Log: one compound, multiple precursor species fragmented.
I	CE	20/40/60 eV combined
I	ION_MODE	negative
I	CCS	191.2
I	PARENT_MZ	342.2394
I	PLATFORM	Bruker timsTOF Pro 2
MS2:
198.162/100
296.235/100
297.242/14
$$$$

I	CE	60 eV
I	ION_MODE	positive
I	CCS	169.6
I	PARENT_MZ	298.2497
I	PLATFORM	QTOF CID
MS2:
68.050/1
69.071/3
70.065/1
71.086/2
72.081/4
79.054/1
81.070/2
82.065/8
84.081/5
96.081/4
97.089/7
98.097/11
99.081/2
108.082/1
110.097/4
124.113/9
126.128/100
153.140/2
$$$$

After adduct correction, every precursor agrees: 297.2412 from 342.2394 as [M+HCOO]-, 297.2424 from 298.2497 as [M+H]+.
Based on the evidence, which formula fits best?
C16H31N3O2
Which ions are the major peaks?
from the [M+H]+ precursor, 126.128 C8H16N+; 124.113 C8H14N+; 98.097 C6H12N+; 97.089 C6H11N+; 82.065 C5H8N+
Give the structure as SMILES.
CCN1CCC(CNC(=O)CNC(=O)CC(C)(C)C)CC1
